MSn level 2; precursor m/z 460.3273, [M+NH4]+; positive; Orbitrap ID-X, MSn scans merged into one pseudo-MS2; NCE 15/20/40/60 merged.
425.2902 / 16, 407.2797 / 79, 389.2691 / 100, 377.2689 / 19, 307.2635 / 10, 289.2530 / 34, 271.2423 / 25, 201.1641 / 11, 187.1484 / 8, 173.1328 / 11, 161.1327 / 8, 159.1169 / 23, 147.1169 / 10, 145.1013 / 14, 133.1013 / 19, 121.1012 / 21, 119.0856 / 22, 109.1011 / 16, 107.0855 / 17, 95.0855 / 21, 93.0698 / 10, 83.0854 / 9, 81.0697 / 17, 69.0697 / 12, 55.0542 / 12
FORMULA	C24H42O7
FRAGMENTS	407.2797 C24H39O5+, 389.2691 C24H37O4+, 289.2530 C20H33O+
CLASS	Prenol lipids / Diterpenoids
SMILES	CC(CCOC(=O)CCC(=O)O)CCC1(C)C(C)CCC2(C)C1CC(O)C(O)C2(C)O
